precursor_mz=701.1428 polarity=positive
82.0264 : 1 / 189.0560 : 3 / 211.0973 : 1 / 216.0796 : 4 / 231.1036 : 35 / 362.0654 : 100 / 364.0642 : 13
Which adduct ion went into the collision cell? [2M+Na]+. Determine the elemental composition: C16H18FNO2S2. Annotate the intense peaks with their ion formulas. 362.0654 C16H18FNNaO2S2+; 216.0796 C11H12FNNaO+. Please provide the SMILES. CC(C)C(NC(=O)CS(=O)c1cccs1)c1ccc(F)cc1. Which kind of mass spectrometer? Bruker timsTOF Pro 2. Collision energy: 40 eV. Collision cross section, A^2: 252.0.
